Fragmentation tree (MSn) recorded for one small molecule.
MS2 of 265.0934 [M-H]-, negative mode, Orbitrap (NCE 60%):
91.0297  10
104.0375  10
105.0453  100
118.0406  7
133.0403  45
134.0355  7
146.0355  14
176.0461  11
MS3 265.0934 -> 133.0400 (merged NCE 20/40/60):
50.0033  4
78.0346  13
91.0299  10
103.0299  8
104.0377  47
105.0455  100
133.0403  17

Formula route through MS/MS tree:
C11H13N4O4- -(C4H8N2O3)-> C7H5N2O-
Elemental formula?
C11H14N4O4
What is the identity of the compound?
Forodesine
Molecular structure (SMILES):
O=c1nc[nH]c2c(C3NC(CO)C(O)C3O)c[nH]c12
